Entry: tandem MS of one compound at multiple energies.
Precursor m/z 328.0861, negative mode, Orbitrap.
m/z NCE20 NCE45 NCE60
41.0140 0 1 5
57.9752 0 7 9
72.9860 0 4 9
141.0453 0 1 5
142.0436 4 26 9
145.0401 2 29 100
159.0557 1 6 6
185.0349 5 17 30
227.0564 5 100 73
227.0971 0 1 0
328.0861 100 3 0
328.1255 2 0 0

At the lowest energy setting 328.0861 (C15H14N5O2S-) is the base peak; at the highest, 145.0401 (C8H5N2O-) is.
ADDUCT	[M-H]-
FORMULA	C15H15N5O2S
NAME	2-(4-Oxo-4H-quinazolin-3-yl)-N-(5-propyl-[1,3,4]thiadiazol-2-yl)-acetamide
SMILES	c1(=O)c2ccccc2ncn1CC(=O)Nc1nnc(CCC)s1
